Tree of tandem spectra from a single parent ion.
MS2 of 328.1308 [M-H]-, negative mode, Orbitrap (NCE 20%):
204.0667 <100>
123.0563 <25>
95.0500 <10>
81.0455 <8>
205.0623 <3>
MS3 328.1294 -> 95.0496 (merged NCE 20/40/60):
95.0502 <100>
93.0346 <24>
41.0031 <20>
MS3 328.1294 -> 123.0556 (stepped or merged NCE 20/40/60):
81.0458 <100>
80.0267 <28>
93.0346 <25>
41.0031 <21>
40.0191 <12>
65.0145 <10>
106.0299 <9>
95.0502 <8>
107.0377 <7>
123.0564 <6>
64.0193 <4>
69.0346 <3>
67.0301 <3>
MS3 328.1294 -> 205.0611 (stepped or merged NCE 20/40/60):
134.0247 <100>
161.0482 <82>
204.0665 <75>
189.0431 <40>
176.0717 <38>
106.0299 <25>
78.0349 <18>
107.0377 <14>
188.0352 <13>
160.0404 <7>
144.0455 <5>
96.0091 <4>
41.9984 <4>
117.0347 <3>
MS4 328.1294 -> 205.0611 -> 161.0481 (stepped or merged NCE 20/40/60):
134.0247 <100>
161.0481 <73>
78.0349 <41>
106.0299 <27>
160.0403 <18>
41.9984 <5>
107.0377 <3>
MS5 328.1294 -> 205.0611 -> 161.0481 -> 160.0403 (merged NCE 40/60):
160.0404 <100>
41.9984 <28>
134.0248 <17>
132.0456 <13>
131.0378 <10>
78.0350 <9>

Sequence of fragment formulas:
C17H18N3O4- -(C11H11N3O3)-> C6H7O-
C17H18N3O4- -(C11H11NO3)-> C6H7N2O-
C17H18N3O4- -(C7H9NO)-> C10H9N2O3- -(CH2NO)-> C9H7NO2- -(H)-> C9H6NO2-
formula: C17H19N3O4
smiles: c1cc(NC(=O)CCC(=O)NN=Cc2ccc(C)o2)ccc1OC
